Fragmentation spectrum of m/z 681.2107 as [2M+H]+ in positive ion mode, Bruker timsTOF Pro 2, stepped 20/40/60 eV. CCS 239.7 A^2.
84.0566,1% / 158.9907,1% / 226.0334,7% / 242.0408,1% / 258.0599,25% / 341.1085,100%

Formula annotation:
C14H17FN4O3S
How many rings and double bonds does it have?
8
Assigned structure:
N1(S(=O)(=O)c2ccccc2F)CC(OC)CC1c1nncn1C
